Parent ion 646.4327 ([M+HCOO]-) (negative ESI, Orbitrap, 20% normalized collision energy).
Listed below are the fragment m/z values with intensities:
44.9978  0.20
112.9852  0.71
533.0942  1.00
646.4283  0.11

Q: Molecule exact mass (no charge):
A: 601.4342
Q: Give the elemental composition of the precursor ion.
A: C37H60NO8-
Q: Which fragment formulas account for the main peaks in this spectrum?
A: 44.9978 CHO2-
Q: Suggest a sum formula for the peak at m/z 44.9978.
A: CHO2-
Q: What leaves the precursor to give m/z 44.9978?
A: C36H59NO6
Q: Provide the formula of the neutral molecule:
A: C36H59NO6
Q: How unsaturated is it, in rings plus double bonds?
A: 8
Q: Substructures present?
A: ester; alcohol; primary amine; steroid-type tetracycle
Q: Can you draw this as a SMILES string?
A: C=C(C)C1CCC2(C(=O)OCC(N)(CO)CO)CCC3(C)C(CCC4C5(C)CCC(OC(C)=O)C(C)(C)C5CCC43C)C12
